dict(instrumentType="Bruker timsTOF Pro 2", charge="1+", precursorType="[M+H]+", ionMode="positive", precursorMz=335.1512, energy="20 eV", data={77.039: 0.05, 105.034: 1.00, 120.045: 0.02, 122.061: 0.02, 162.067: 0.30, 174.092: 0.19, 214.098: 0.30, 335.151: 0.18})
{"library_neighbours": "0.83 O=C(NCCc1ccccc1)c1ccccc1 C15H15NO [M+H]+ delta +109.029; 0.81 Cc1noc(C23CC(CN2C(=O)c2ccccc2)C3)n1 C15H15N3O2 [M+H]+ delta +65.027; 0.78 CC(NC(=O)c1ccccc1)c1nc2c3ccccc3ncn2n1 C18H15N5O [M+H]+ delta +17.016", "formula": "C19H18N4O2", "fragments": "214.098 C12H12N3O+, 174.092 C11H12NO+, 162.067 C8H8N3O+, 105.034 C7H5O+, 77.039 C6H5+", "diagnostic_ions": "105.034 = benzoyl, 77.039 = phenyl", "smiles": "Cc1ccc(-c2nc(C3(NC(=O)c4ccccc4)CCC3)no2)cn1"}
